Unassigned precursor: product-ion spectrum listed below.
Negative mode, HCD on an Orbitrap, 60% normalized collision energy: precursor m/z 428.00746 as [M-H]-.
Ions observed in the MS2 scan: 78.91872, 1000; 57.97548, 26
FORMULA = C19H16BrN3O2S
GROUPS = amide, benzene ring, pyrazole, aryl bromide
SMILES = Cc1ccc(-n2nc3c(c2NC(=O)c2ccccc2Br)C[S+]([O-])C3)cc1
